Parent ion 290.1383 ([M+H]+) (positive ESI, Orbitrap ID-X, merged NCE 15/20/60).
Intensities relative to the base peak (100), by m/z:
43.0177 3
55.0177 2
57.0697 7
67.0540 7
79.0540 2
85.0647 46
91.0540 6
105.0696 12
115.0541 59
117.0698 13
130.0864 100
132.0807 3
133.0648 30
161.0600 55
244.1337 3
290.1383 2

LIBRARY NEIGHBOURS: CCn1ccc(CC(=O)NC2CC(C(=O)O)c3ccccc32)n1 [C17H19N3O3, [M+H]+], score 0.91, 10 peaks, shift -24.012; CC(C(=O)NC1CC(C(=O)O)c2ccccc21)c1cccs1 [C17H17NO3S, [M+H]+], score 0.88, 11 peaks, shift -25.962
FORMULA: C16H19NO4
SMILES: O=C(NC1(C(=O)O)CCc2ccccc21)C1CCCCO1
